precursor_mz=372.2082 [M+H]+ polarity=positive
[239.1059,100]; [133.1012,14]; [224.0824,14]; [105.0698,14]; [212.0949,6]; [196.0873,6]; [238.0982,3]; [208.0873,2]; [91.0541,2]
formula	C24H25N3O
fragments	239.1059 C14H13N3O+; 224.0824 C13H10N3O+; 196.0873 C12H10N3+; 133.1012 C10H13+; 105.0698 C8H9+
diagnostic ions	91.0541 = benzyl/tropylium
class	Benzimidazoles / Phenylbenzimidazoles
smiles	COc1ccc(-n2cnc3cc(NCc4ccc(C(C)C)cc4)ccc32)cc1
instrument	Orbitrap ID-X
collision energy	60% (normalized)
